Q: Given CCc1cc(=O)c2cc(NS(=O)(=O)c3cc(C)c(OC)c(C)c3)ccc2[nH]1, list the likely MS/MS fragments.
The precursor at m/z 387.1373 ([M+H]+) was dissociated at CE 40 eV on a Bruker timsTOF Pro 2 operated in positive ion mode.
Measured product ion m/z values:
low, up to 5% at m/z 387.1391.
mid, 5 to 30% at m/z 187.0874.
high, over 30% at m/z 161.0841,188.0952.
CCS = 199.6
